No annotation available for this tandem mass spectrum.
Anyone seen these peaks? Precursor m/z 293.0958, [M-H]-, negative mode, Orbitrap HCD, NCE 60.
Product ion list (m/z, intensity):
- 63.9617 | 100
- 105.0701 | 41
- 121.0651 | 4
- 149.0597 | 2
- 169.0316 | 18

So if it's [M-H]-, the molecule itself is 293.0958 + 1.0073 = 294.1031 Da.
Candidate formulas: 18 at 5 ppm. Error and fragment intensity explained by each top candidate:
C8H19N6O2PS +1.0 ppm, 100%
C9H18F4N2O2S +1.9 ppm, 61%
C14H18N2O3S -2.5 ppm, 100%
Rather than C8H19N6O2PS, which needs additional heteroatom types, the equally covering C14H18N2O3S is selected (-2.5 ppm, RDBE 7).
How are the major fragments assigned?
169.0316 C8H9O2S-, loss of C6H8N2O
105.0701 C8H9-, loss of C6H8N2O3S
63.9617 O2S-, loss of C14H17N2O
Hence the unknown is Cc1ccc(S(=O)(=O)Nc2cc(C(C)C)on2)c(C)c1, corresponding to C14H18N2O3S.
